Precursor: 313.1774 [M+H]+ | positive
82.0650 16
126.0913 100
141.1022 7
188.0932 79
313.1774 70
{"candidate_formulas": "C8H22ClFN10 (-0.1 ppm), C16H20N6O (+0.8 ppm), C12H25FN2O6 (+1.5 ppm), C15H24F4O2 (-3.6 ppm), C14H25N4O2P (-4.4 ppm); 14 CHNOPSFCl formulas within 5 ppm", "formula": "C16H20N6O", "precursor_ion": "C16H21N6O+", "fragments": "188.0932 C9H10N5+; 82.0650 C5H8N+", "smiles": "Cc1cc(C)n2ncc(-c3noc(CCC4CCNC4)n3)c2n1", "instrument": "Orbitrap ID-X", "collision_energy": "NCE 20%"}
